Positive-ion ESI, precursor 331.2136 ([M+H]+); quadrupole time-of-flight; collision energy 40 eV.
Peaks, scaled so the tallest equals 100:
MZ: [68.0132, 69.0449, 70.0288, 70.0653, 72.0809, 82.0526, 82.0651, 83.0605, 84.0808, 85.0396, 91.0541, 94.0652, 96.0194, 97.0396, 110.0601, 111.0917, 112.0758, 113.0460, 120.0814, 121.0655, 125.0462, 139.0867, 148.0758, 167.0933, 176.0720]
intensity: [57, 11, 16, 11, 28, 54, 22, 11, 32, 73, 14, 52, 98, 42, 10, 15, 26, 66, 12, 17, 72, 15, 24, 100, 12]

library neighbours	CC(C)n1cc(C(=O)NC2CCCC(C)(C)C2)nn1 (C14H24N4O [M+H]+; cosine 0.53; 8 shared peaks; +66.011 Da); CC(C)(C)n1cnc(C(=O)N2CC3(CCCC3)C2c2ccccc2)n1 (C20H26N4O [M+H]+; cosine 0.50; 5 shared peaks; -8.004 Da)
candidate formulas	C15H27FN4O3 (-1.2 ppm), C10H28ClFN8O (+1.4 ppm), C18H26N4O2 (+2.3 ppm); 20 CHNOPSFCl formulas within 10 ppm
formula	C18H26N4O2
precursor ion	C18H27N4O2+
rdbe	8
smiles	CCC(CNC(=O)c1cn(C(C)(C)C)nn1)Oc1cccc(C)c1
